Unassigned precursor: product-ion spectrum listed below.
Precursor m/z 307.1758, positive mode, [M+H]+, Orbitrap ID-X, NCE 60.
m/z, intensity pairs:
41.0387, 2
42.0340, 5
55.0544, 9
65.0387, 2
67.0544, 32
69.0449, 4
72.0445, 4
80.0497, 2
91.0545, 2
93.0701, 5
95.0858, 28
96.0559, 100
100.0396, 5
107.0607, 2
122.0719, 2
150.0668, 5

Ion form [M+H]+; neutral M computed as 307.1758 - 1.0073 = 306.1685.
8 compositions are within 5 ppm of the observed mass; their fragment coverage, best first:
C15H22N4O3 -2.2 ppm, 100%
C9H23N8O2P +1.2 ppm, 98%
C10H23ClN8O +0.6 ppm, 95%
C13H24F2N4S -1.5 ppm, 93%
C15H25ClF2N2 +3.6 ppm, 42%
Highest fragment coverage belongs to C15H22N4O3, which deviates by -2.2 ppm and has RDBE 7.
Key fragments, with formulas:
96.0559 C4H6N3+, loss of C11H17NO3
95.0858 C7H11+, loss of C8H12N4O3
93.0701 C7H9+, loss of C8H14N4O3
67.0544 C5H7+, loss of C10H16N4O3
55.0544 C4H7+, loss of C11H16N4O3
ID: O=C(NC1CCC(CO)CC1)C1CC(=O)N(c2cn[nH]c2)C1  FORMULA: C15H22N4O3
